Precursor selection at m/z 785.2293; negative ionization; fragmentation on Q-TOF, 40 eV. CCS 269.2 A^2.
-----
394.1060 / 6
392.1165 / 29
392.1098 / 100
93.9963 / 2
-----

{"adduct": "[2M-H]-", "neutral_mass": "393.1181", "formula": "C18H23N3O3S2", "smiles": "O=C(c1cccc(-c2csc(C)n2)c1)N1CCC(CNS(C)(=O)=O)CC1"}
